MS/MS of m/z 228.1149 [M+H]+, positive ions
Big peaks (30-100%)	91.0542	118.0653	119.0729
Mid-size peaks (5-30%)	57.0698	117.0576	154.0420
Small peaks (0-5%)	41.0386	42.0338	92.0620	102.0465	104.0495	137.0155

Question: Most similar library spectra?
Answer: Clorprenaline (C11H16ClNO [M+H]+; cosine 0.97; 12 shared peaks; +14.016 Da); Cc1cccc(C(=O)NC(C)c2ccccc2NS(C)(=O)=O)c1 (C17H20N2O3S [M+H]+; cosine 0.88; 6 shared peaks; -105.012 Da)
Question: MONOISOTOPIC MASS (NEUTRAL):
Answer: 227.1077
Question: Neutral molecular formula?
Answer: C12H18ClNO
Question: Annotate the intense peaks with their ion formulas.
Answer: 154.0420 C8H9ClN+, 119.0729 C8H9N+, 118.0653 C8H8N+, 91.0542 C7H7+, 57.0698 C4H9+
Question: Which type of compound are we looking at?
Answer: Benzene and substituted derivatives / Halobenzenes
Question: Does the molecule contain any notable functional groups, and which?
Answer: alcohol; secondary amine; benzene ring; aryl chloride
Question: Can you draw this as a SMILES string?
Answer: CC(C)(C)NCC(O)c1ccccc1Cl
Question: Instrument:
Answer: Orbitrap ID-X
Question: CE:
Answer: NCE 60%
